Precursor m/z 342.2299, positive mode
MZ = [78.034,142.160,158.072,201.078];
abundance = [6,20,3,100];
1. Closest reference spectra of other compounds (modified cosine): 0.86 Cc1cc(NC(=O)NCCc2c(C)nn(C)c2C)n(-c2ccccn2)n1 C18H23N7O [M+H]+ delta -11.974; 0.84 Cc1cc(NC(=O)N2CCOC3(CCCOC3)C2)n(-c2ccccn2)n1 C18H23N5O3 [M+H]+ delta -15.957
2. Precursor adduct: [M+H]+
3. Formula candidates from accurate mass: C16H28FN5O2 (-0.2 ppm), C19H27N5O (+3.1 ppm), C15H32FNO6 (+3.7 ppm), C14H33FN3O3P (-5.1 ppm); 16 CHNOPSFCl formulas within 10 ppm
4. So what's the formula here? C19H27N5O
5. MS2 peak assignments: 201.078 C10H9N4O+; 142.160 C9H20N+; 78.034 C5H4N+
6. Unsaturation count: 9
7. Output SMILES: Cc1cc(NC(=O)N(C)CCC2CCCCC2)n(-c2ccccn2)n1
8. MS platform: Bruker timsTOF Pro 2
9. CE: 20/40/60 eV combined
10. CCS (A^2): 189.4
